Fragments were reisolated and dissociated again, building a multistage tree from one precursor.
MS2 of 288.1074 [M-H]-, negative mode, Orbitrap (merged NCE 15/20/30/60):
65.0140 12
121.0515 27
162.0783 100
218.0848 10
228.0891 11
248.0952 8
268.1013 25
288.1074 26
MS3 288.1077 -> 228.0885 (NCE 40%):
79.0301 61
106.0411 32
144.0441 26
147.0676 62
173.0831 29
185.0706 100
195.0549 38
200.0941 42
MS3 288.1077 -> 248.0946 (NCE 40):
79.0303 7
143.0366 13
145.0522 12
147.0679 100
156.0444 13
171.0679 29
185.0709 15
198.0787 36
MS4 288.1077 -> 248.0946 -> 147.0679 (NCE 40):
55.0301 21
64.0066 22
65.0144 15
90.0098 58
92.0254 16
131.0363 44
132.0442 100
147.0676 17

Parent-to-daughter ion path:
C11H13F3N5O- -(F3H3)-> C11H10N5O-
C11H13F3N5O- -(F2H2)-> C11H11FN5O- -(C4H4FNO)-> C7H7N4-
{"formula": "C11H14F3N5O", "smiles": "Cc1nc(NC(CO)CC(F)(F)F)c2cnn(C)c2n1"}
